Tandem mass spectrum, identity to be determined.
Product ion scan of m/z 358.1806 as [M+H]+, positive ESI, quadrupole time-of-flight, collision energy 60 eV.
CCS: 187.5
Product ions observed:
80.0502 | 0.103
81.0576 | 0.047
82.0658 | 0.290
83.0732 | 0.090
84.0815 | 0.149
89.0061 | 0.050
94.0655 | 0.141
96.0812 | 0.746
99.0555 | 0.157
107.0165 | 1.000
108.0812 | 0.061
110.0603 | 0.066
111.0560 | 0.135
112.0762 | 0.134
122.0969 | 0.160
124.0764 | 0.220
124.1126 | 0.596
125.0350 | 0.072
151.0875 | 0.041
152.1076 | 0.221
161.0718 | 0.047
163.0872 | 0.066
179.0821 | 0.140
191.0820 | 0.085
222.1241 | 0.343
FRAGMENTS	124.1126 C8H14N+; 107.0165 C3H7O2S+; 96.0812 C6H10N+
FORMULA	C16H27N3O4S
RDBE	5
GROUPS	amide; tertiary amine; piperidine
NAME	N-(5-methyl-1,2-oxazol-3-yl)-1-[3-(propane-2-sulfonyl)propyl]piperidine-4-carboxamide
SMILES	Cc1cc(NC(=O)C2CCN(CCCS(=O)(=O)C(C)C)CC2)no1
